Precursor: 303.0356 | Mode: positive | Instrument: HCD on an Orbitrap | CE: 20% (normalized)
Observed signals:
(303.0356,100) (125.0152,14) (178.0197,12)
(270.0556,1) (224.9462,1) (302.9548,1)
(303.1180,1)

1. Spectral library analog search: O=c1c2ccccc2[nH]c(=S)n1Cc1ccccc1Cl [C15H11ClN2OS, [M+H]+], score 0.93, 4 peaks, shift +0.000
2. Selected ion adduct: [M+H]+
3. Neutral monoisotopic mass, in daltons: 302.0281
4. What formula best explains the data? C15H11ClN2OS
5. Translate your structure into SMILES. Clc1cccc(CSc2ccc(-c3ccco3)nn2)c1
